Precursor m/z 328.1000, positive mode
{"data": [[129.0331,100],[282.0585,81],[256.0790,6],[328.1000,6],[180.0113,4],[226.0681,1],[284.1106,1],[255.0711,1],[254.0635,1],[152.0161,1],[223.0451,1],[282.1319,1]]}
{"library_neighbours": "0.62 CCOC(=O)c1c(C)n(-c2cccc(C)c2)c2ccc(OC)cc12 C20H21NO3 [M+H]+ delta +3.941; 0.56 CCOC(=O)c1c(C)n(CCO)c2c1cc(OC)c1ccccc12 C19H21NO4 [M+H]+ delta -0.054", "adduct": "[M+H]+", "formula": "C18H17NO3S", "smiles": "CCOC(=O)c1c(NC(=O)C#Cc2ccccc2)sc(C)c1C", "name": "ethyl 4,5-dimethyl-2-(3-phenylprop-2-ynoylamino)thiophene-3-carboxylate", "instrument": "Orbitrap ID-X", "collision_energy": "merged NCE 15/20/60"}
